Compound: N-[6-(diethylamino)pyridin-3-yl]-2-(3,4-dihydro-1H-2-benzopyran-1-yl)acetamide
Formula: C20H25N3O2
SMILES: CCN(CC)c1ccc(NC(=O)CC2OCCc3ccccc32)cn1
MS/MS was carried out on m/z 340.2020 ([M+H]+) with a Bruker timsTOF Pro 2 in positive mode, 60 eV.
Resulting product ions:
mz,intensity
77.040,95
79.055,118
91.055,117
94.053,101
103.055,97
105.071,432
109.064,212
115.055,205
119.025,150
122.072,760
133.065,999
135.043,218
136.051,436
136.088,410
148.051,552
150.103,138
162.067,206
164.083,317
177.090,113
178.098,145
Ion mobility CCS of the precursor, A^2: 188.3
